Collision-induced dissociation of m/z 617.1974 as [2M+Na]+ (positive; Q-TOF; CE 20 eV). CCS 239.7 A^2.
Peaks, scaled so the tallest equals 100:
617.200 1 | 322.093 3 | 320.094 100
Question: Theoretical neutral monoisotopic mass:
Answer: 297.1035
Question: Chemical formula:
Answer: C14H19NO4S
Question: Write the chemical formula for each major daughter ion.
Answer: 320.094 C14H19NNaO4S+
